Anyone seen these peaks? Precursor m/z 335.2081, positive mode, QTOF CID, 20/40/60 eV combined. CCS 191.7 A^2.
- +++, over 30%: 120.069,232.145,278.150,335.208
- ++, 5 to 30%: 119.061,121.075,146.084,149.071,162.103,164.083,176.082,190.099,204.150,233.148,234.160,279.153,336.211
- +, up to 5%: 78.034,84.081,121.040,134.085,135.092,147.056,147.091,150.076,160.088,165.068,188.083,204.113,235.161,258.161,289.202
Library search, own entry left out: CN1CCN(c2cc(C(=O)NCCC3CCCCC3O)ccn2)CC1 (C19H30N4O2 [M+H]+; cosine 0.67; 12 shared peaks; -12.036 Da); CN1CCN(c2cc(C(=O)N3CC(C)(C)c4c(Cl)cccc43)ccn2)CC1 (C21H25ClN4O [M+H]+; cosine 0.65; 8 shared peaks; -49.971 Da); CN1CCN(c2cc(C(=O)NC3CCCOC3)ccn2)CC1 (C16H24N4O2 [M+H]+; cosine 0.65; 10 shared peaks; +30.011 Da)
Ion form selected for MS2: [M+H]+
Give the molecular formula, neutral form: C17H26N4O3
Fragment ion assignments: 278.150 C14H20N3O3+; 232.145 C13H18N3O+; 120.069 C7H8N2+
Substructures: carboxylic acid; amide; tertiary amine; pyridine; piperazine
Structure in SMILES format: CC(C)CC(NC(=O)c1ccnc(N2CCN(C)CC2)c1)C(=O)O
Title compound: (2R)-4-methyl-2-{[2-(4-methylpiperazin-1-yl)pyridin-4-yl]formamido}pentanoic acid
